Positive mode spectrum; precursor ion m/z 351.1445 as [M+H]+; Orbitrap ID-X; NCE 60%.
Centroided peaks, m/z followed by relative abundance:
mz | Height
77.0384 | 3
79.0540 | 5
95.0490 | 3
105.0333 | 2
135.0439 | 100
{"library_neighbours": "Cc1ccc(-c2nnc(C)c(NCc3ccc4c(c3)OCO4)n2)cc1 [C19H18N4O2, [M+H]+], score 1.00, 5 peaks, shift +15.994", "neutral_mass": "350.1379", "candidate_formulas": "C15H22F3N2O2P (+0.4 ppm), C13H25F3O5S (-0.7 ppm), C15H23FO8 (-1.3 ppm), C19H18N4O3 (-1.9 ppm), C12H15FN10O2 (+2.5 ppm); 38 CHNOPSFCl formulas within 5 ppm", "formula": "C19H18N4O3", "precursor_ion": "C19H19N4O3+", "diagnostic_ions": "135.0439 = methylenedioxybenzyl or methoxybenzoyl, 77.0384 = phenyl", "class": "Pyrimidines and pyrimidine derivatives", "groups": "methoxy; benzene ring; pyrimidine", "smiles": "COc1cccc(-c2cc(NCc3ccc4c(c3)OCO4)nc(N)n2)c1"}
